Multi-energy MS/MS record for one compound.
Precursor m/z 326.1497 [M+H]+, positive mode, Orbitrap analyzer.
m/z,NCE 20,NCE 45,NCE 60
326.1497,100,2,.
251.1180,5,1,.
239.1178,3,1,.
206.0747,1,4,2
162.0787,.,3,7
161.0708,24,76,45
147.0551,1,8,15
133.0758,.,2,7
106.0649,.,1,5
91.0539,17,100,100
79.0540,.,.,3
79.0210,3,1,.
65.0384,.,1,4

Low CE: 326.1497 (C18H20N3O3+) most intense. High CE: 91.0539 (C7H7+) most intense.
1. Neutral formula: C18H19N3O3
2. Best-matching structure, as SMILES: c1cc(CNC(=O)COCc2ccccc2)oc1-c1ccnn1C
